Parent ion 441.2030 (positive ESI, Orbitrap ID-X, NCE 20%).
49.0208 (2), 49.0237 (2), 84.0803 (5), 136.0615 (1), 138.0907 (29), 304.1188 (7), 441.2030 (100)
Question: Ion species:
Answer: [M+H]+
Question: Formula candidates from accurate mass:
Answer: C17H33F5N2OS2 (+0.6 ppm), C25H24N6O2 (-0.8 ppm), C17H26ClFN10O (-1.4 ppm), C16H30ClFN6O5 (+1.6 ppm), C15H30FN6O6P (+2.0 ppm); 86 CHNOPSFCl formulas within 5 ppm
Question: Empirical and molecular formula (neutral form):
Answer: C25H24N6O2
Question: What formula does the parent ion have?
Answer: C25H25N6O2+
Question: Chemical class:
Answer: Benzene and substituted derivatives / Diphenylethers
Question: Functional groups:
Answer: amide; benzene ring; piperidine; pyrazole; pyrimidine
Question: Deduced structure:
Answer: C=CC(=O)N1CCCC(n2nc(-c3ccc(Oc4ccccc4)cc3)c3c(N)ncnc32)C1
Question: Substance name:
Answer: Ibrutinib
